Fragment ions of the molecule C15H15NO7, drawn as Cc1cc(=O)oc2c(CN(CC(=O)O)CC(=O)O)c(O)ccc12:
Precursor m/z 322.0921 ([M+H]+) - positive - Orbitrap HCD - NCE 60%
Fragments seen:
strong (>30%): 60.0443 [C2H6NO+] 88.0392 [C3H6NO2+] 105.0698 161.0599 [C10H9O2+]
medium (5-30%): 42.0338 [C2H4N+] 79.0541 133.0649 [C9H9O+] 189.0551 [C11H9O3+]
weak (<5%): 55.0178 91.0542 [C7H7+] 103.0542 115.0542 [C9H7+] 119.0492 [C8H7O+]
